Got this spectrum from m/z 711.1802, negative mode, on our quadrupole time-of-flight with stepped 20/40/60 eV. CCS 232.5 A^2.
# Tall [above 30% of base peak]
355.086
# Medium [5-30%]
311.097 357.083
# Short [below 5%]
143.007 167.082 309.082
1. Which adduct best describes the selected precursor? [2M-H]-
2. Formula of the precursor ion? C32H35Cl2F2N4O8-
3. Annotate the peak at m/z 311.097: C15H17ClFN2O2-
4. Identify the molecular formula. C16H18ClFN2O4
5. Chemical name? (2S,5S)-1-(2-chloro-4-fluoro-5-methylbenzoyl)-5-(methylcarbamoyl)piperidine-2-carboxylic acid
6. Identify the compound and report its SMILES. CNC(=O)C1CCC(C(=O)O)N(C(=O)c2cc(C)c(F)cc2Cl)C1
